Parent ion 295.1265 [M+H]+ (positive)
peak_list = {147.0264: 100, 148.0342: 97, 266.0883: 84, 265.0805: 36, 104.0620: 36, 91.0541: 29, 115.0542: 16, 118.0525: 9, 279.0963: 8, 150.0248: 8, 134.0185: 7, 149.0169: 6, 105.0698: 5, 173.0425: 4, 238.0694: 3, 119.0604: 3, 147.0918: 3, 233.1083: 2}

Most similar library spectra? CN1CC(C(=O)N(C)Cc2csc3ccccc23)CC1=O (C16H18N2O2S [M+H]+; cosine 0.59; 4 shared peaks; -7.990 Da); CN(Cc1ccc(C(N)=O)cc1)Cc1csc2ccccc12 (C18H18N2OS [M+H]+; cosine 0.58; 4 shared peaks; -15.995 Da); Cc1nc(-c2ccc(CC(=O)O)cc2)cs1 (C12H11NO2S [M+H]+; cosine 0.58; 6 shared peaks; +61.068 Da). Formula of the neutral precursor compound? C18H18N2S. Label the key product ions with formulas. 266.0883 C16H14N2S+, 265.0805 C16H13N2S+, 104.0620 C8H8+. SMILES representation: CCCc1cc(-c2nc(-c3ccc(C)cc3)cs2)ccn1. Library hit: Fatostatin. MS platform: Orbitrap ID-X. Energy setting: 75% (normalized).
